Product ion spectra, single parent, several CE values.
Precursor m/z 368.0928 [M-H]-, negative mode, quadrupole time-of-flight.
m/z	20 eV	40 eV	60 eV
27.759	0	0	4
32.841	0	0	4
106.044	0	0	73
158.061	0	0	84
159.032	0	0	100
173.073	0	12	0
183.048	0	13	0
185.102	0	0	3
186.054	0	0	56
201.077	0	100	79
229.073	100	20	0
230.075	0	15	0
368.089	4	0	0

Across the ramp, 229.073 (C11H9N4O2-) is the base peak at the low end and 159.032 (C7H3N4O-) at the high end.
FRAGMENTS: 229.073 C11H9N4O2-, 201.077 C10H9N4O-, 159.032 C7H3N4O-, 158.061 C10H8NO-
FORMULA: C18H16ClN5O2
SMILES: Cc1n[nH]c2ncc(NC(=O)C3CC(=O)N(c4ccccc4Cl)C3)cc12
NAME: 1-(2-chlorophenyl)-N-{3-methyl-1H-pyrazolo[3,4-b]pyridin-5-yl}-5-oxopyrrolidine-3-carboxamide
